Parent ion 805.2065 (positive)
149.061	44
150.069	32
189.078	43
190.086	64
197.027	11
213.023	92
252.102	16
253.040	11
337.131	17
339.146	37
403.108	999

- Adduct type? [2M+H]+
- Give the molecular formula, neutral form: C18H18N4O5S
- Canonical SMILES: c1c(S(=O)(=O)Nc2cccc(-n3cn[nH]c3=O)c2C)ccc2c1OCCCO2
- Which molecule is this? N-[2-methyl-3-(5-oxo-4,5-dihydro-1H-1,2,4-triazol-4-yl)phenyl]-3,4-dihydro-2H-1,5-benzodioxepine-7-sulfonamide
- Which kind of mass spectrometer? Bruker timsTOF Pro 2
- Collision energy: stepped 20/40/60 eV
- CCS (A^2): 282.5
